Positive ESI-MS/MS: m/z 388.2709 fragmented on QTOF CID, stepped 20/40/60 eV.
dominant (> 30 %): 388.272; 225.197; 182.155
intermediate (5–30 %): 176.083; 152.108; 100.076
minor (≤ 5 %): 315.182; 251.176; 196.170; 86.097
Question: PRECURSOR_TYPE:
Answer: [M+H]+
Question: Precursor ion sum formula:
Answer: C21H34N5O2+
Question: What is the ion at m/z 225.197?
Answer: C13H25N2O+
Question: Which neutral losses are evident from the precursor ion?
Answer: C4H11N (diethylamine) to 315.182
Question: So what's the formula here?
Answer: C21H33N5O2
Question: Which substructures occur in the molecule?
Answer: amide; tertiary amine; piperidine; pyrazole
Question: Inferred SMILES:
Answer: CCN(CC)C(=O)CCC1CCN(Cc2cc(-c3cnn(C)c3C)no2)CC1
